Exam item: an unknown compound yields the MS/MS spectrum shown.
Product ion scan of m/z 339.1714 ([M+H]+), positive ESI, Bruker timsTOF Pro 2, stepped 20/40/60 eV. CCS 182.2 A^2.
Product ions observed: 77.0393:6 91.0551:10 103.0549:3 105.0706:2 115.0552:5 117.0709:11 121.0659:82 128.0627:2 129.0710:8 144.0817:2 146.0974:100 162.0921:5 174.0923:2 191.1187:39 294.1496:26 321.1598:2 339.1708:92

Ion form [M+H]+; neutral M computed as 339.1714 - 1.0073 = 338.1641.
Note: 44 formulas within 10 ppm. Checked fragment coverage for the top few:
C13H22N8OS +1.2 ppm, 100%
C20H22N2O3 +3.2 ppm, 100%
C15H23ClN6O +5.7 ppm, 100%
Equal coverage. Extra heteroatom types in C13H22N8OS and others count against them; C20H22N2O3 stands (+3.2 ppm, RDBE 11).
Explained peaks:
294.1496 C19H20NO2+, loss of formamide (or NH3 + CO) (CH3NO)
191.1187 C11H15N2O+, loss of C9H8O2
162.0921 C10H12NO+, loss of C10H11NO2
146.0974 C10H12N+, loss of C10H11NO3
129.0710 C10H9+, loss of C10H14N2O3
121.0659 C8H9O+, loss of C12H14N2O2
117.0709 C9H9+, loss of C11H14N2O3
91.0551 C7H7+, loss of C13H16N2O3; benzyl/tropylium
77.0393 C6H5+, loss of C14H18N2O3; phenyl
Putative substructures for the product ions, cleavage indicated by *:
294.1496 *C1(c2ccccc2)CCN(C(=O)Cc2ccc(O)cc2C)C1
191.1187 *N1CCC(C(N)=O)(c2ccccc2)C1
146.0974 *N1CCC(*)(c2ccccc2)C1
121.0659 *Cc1ccc(O)cc1C
We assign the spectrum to 1-[2-(4-hydroxy-2-methylphenyl)acetyl]-3-phenylpyrrolidine-3-carboxamide, formula C20H22N2O3, SMILES Cc1cc(O)ccc1CC(=O)N1CCC(C(N)=O)(c2ccccc2)C1.
